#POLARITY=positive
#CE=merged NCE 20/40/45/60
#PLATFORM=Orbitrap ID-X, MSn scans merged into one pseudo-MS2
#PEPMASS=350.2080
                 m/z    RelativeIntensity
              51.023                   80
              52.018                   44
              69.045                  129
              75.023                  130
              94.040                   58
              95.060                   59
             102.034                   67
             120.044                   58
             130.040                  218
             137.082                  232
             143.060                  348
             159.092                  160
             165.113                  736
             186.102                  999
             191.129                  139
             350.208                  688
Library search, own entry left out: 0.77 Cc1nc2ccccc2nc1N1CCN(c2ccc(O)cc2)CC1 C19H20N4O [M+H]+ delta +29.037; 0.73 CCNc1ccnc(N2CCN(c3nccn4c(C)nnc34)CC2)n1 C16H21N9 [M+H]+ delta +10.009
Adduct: [M+H]+
Formula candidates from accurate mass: C11H24F5N7 (-1.8 ppm), C19H23N7 (-2.2 ppm), C16H29F2N3OS (+2.2 ppm), C16H32FN3S2 (-4.1 ppm); 13 CHNOPSFCl formulas within 5 ppm
Identify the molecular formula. C19H23N7
Canonical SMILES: CCNc1ccnc(N2CCN(c3nc4ccccc4nc3C)CC2)n1
